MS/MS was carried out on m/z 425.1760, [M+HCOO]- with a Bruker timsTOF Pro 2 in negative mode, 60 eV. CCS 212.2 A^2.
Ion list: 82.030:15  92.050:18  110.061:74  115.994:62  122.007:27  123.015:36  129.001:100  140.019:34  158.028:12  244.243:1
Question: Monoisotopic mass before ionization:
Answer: 380.1770
Question: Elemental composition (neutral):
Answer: C19H28N2O4S
Question: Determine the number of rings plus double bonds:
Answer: 7
Question: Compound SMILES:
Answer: CCC(CCc1ccccc1)NC(=O)N1CC2C(OC)CS(=O)(=O)C2C1
